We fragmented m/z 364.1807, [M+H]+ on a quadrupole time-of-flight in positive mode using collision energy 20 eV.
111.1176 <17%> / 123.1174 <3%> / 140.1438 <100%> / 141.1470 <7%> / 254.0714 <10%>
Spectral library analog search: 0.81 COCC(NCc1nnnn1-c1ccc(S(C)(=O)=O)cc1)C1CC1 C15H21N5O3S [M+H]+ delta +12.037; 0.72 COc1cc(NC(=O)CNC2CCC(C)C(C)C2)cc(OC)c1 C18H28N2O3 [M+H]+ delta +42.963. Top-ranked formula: C17H25N5O2S. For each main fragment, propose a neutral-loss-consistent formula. 140.1438 C9H18N+, 111.1176 C8H15+. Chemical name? N-{[1-(4-methanesulfonylphenyl)-1H-1,2,3,4-tetrazol-5-yl]methyl}-2,2-dimethylcyclohexan-1-amine. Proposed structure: CC1(C)CCCCC1NCc1nnnn1-c1ccc(S(C)(=O)=O)cc1.
